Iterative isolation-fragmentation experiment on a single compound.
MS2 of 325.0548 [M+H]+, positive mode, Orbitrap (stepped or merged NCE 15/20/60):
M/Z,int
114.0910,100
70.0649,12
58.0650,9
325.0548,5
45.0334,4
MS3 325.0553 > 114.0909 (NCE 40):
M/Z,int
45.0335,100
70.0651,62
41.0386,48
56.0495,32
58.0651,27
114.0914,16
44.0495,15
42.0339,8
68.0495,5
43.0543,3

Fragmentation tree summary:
C14H18BrN2O2+ -(C8H6BrNO)-> C6H12NO+
1. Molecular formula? C14H17BrN2O2
2. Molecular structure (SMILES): OCCN(CCc1nc2cc(Br)ccc2o1)C1CC1
